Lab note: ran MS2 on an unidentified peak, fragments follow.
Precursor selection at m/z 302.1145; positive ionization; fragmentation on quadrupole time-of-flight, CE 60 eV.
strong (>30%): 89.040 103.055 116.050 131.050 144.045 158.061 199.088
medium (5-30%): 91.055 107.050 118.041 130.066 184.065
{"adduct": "[M+H]+", "precursor_ion": "C15H16N3O4+", "formula": "C15H15N3O4", "groups": "carboxylic acid; phenol; benzene ring; morpholine", "smiles": "C(=O)(O)c1cnc(N2CCOC(c3cccc(O)c3)C2)cn1"}
